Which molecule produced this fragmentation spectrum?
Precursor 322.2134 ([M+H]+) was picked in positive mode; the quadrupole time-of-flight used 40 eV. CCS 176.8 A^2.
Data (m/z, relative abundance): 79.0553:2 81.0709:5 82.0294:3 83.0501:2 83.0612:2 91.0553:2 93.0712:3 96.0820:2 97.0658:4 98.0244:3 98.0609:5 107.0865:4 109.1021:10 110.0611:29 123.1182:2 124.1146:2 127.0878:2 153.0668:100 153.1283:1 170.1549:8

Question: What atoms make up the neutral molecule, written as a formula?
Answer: C17H27N3O3
Question: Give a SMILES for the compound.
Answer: Cc1cc(CCNC(=O)N2CC3(CCOCC3)C2C(C)C)on1
